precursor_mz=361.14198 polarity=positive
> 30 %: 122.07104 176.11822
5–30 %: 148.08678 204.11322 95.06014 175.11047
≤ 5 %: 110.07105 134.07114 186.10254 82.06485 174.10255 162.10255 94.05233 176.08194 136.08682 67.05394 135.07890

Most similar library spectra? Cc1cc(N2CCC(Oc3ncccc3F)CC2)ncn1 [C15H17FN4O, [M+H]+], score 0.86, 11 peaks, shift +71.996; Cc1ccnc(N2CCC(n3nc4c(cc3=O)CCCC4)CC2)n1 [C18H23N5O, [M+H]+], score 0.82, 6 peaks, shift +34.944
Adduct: [M+H]+
Monoisotopic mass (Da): 360.1353
Give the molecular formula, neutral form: C18H21ClN4O2
Peak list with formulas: 176.11822 C10H14N3+, 148.08678 C8H10N3+, 122.07104 C6H8N3+
Which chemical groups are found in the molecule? amide, methoxy, benzene ring, piperidine, aryl chloride
Elucidated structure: COc1ccc(Cl)cc1NC(=O)C1CCN(c2ccc(C)nn2)CC1
Instrument: Orbitrap ID-X
Which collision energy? NCE 60%
